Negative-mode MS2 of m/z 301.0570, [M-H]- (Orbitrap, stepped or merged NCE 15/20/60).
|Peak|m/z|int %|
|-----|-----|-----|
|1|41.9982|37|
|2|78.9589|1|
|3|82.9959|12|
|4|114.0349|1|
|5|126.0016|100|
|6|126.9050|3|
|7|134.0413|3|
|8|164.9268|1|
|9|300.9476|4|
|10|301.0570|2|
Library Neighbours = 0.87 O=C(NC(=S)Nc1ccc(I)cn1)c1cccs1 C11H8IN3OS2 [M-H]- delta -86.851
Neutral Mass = 302.0638
Formula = C14H11FN4OS
Fragments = 126.0016 C5H4NOS-; 82.9959 C4H3S-; 41.9982 CNO-
Diagnostic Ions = 41.9982 = cyanate
Smiles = O=C(NCc1cn(-c2ccc(F)cc2)nn1)c1cccs1
